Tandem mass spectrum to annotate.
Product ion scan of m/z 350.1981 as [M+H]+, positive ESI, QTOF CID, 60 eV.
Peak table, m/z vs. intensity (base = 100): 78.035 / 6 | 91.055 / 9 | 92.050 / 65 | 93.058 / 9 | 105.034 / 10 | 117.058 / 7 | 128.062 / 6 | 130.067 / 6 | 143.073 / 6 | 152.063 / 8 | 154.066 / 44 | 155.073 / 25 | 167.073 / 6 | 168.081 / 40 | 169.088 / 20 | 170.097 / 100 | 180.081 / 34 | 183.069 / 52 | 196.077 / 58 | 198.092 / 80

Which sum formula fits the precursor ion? C20H24N5O+
Which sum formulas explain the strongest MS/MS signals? 198.092 C13H12NO+, 170.097 C12H12N+, 92.050 C6H6N+
Anyone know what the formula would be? C20H23N5O
Enter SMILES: c1ccc(COc2cccc(CN3CCCC(n4cncn4)C3)c2)nc1
